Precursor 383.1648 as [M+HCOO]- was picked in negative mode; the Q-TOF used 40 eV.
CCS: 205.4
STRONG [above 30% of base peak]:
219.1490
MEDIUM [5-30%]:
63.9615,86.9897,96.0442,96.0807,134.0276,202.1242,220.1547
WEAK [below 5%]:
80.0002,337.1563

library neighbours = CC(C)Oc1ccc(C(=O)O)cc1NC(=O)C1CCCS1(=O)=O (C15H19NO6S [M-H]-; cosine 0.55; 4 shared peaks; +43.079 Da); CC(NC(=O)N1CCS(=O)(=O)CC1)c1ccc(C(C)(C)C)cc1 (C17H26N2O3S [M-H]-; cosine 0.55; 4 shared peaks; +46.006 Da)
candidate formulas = C17H26N2O3S (+0.5 ppm), C15H28FO5P (+2.2 ppm), C18H19FN6 (+3.2 ppm), C14H28Cl2N4O (+7.6 ppm), C14H30N2O3S2 (-9.4 ppm); 42 CHNOPSFCl formulas within 10 ppm
formula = C17H26N2O3S
precursor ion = C18H27N2O5S-
smiles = CC(C)(C)CC(NC(=O)NCC1CS(=O)(=O)C1)c1ccccc1
